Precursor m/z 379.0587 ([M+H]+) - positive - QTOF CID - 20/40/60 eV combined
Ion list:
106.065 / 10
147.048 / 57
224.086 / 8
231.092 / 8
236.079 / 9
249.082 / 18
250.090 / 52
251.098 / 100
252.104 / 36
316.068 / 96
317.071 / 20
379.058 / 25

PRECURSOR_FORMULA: C17H16FN2O3S2+
What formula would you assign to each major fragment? 316.068 C16H13FN2O2S+, 106.065 C7H8N+
The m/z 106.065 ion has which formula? C7H8N+
Which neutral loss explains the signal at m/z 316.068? CH3OS
Assigned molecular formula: C17H15FN2O3S2
What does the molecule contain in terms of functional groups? aniline nitrogen, sulfonamide, benzene ring, pyridine, aryl fluoride
Structure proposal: CS(=O)Cc1cccc(NS(=O)(=O)c2ccc(F)c3ncccc23)c1
